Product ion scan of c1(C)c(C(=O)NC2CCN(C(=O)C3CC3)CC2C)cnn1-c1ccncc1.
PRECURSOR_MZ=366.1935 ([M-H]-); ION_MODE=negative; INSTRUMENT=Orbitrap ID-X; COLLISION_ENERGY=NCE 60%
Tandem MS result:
**Intense [over 30%]** 93.0453
**Moderate [5 to 30%]** 64.0187 / 117.0452 / 158.0716
